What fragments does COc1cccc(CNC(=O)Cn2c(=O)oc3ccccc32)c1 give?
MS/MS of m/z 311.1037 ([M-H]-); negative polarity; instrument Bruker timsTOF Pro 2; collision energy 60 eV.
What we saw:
#ProductMz|rel_int
90.0350|4
93.0353|40
118.0305|69
120.0455|100
134.0249|24
134.0306|6
Ion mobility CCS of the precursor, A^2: 168.5
